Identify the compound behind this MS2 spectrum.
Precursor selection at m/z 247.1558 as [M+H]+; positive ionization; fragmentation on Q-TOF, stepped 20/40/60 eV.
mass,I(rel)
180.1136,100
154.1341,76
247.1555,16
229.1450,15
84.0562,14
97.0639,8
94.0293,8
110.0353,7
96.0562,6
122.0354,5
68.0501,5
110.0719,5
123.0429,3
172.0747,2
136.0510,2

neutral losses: H2O (water) to 229.1450
formula: C13H18N4O
smiles: C(=O)(Nc1cc(CCC(C)C)n[nH]1)c1ccc[nH]1
